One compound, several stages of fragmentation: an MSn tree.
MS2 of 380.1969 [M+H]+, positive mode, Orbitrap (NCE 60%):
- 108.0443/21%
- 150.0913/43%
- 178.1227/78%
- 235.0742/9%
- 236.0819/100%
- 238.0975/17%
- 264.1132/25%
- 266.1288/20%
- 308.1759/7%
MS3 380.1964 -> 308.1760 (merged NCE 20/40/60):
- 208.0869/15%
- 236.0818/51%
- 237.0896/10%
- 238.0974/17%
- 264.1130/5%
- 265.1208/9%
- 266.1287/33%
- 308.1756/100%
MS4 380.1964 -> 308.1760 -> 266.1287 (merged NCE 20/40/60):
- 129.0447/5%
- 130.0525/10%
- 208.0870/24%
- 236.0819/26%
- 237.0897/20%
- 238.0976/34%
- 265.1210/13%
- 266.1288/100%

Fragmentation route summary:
C22H26N3O3+ -(C3H4O2)-> C19H22N3O+ -(C3H6)-> C16H16N3O+
- From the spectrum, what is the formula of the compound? C22H25N3O3
- Proposed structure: CCCN(c1ccc(OCC)cc1)c1nc(C(=O)OCC)nc2ccccc12
- Identify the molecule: ethyl 4-[(4-ethoxyphenyl)(propyl)amino]quinazoline-2-carboxylate
